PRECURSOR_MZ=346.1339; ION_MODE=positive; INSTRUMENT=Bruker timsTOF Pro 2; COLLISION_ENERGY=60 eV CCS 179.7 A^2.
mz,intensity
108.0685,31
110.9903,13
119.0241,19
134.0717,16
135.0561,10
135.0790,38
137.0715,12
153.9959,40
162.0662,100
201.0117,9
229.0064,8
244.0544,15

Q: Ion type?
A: [M+H]+
Q: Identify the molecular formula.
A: C16H19N5O2S
Q: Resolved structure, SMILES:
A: C1CN(C)CCN1c1ccc(NC(=O)c2cc(C(N)=O)cs2)cn1
